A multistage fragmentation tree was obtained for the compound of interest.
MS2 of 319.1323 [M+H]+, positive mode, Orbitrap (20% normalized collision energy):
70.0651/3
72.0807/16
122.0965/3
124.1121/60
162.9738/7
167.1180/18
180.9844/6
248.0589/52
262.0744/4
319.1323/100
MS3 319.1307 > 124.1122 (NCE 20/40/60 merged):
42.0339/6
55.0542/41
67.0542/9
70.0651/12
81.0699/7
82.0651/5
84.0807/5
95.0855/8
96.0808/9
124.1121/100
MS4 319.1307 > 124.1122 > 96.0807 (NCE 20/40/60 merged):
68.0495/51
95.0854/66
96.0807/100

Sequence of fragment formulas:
C16H20ClN4O+ -(C8H6ClN3O)-> C8H14N+ -(C2H4)-> C6H10N+
MolecularFormula: C16H19ClN4O. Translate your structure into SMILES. Clc1cccc(-c2nnc(NC3CCN(C4CC4)CC3)o2)c1. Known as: N-[5-(3-chlorophenyl)-1,3,4-oxadiazol-2-yl]-1-cyclopropylpiperidin-4-amine.
